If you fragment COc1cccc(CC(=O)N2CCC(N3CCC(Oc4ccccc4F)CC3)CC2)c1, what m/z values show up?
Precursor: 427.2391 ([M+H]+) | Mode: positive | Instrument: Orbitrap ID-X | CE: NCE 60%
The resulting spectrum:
42.0338 3 C2H4N+
55.0540 18 C4H7+
56.0493 29 C3H6N+
67.0539 3 C5H7+
84.0805 100 C5H10N+
121.0646 24 C8H9O+
124.1119 9 C8H14N+
161.0596 2 C10H9O2+
162.0913 10 C10H12NO+
196.1135 2 C11H15FNO+
208.1136 3 C12H15FNO+
210.0220 3
